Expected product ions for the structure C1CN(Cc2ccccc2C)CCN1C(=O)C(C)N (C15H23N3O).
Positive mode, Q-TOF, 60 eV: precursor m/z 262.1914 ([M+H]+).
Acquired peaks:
77.039 <66>
79.054 <48>
102.046 <2>
103.054 <31>
105.070 <100>
Ion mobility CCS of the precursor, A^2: 163.6
